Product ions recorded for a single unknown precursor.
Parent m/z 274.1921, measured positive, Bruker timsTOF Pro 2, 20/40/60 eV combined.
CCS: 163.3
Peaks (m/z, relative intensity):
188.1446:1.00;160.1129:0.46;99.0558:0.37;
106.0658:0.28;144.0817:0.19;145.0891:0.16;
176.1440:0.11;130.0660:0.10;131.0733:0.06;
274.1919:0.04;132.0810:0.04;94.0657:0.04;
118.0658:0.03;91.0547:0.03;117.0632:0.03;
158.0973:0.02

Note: [M+H]+ assumed; M = 274.1921 - 1.0073 = 273.1848 Da.
Searched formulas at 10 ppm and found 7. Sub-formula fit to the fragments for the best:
C13H24FN3O2 -1.6 ppm, 14%
C16H23N3O +2.6 ppm, 99%
C9H20FN9 +8.2 ppm, 81%
Fragment-based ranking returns C16H23N3O; error = +2.6 ppm, RDBE = 7.
Fragment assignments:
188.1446 C13H18N+, loss of C3H6N2O
176.1440 C12H18N+, loss of C4H6N2O
160.1129 C11H14N+, loss of C5H10N2O
145.0891 C10H11N+, loss of C6H13N2O
144.0817 C10H10N+, loss of C6H14N2O
131.0733 C9H9N+, loss of C7H15N2O
130.0660 C9H8N+, loss of C7H16N2O
106.0658 C7H8N+, loss of C9H16N2O
99.0558 C4H7N2O+, loss of C12H17N
So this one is 1-({2-[(1-cyclobutylethyl)amino]phenyl}methyl)imidazolidin-2-one, C16H23N3O, with SMILES CC(Nc1ccccc1CN1CCNC1=O)C1CCC1.
Stereo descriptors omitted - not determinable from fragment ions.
